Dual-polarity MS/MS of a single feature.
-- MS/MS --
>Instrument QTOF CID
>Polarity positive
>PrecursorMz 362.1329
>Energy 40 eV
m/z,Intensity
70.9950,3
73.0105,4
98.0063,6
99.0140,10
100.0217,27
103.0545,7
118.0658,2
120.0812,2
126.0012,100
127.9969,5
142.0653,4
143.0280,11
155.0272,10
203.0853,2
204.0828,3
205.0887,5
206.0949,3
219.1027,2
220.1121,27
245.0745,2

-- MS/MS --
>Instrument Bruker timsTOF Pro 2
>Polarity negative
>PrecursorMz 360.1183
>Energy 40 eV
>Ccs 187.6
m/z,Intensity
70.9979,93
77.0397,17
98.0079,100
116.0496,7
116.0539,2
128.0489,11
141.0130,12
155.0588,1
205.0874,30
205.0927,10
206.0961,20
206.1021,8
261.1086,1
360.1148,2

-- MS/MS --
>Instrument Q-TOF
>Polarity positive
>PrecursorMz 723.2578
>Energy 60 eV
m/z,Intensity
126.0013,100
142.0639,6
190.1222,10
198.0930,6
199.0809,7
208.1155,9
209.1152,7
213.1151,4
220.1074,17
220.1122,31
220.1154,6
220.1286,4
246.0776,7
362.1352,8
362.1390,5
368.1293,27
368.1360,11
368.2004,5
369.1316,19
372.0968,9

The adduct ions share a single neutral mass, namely 361.1256 from 362.1329 as [M+H]+, 361.1256 from 360.1183 as [M-H]-, 361.1253 from 723.2578 as [2M+H]+.
Question: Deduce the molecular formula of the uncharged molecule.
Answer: C21H19N3OS
Question: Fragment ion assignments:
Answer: from the [2M+H]+ precursor, 220.1122 C16H14N+; 126.0013 C5H4NOS+
Question: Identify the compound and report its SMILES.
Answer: Cc1ncsc1C(=O)NCC(c1ccccc1)c1c[nH]c2ccccc12
